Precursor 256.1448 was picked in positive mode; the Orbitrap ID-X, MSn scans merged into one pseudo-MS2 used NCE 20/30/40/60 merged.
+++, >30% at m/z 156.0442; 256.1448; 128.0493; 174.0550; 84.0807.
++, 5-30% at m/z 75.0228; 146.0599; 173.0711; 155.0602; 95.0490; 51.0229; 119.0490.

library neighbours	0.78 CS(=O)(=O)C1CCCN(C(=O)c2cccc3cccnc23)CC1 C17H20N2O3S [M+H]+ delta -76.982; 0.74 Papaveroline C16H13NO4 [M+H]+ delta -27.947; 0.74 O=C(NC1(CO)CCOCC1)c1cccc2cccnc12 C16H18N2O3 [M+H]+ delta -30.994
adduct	[M+H]+
formula	C15H17N3O
fragments	156.0442 C10H6NO+, 128.0493 C9H6N+, 84.0807 C5H10N+
smiles	C1CNCCC1NC(=O)c1cccc2cccnc12
